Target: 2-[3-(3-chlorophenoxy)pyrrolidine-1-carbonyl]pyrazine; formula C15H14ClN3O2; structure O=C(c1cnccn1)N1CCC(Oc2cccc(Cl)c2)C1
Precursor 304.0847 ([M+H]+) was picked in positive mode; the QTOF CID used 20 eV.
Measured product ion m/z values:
High [over 30%] at m/z 107.024 [C5H3N2O+] 176.083 [C9H10N3O+] 304.085 [C15H15ClN3O2+].
Mid [5 to 30%] at m/z 79.029 [C4H3N2+].
Low [up to 5%] at m/z 149.071 [C8H9N2O+].
CCS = 168.6
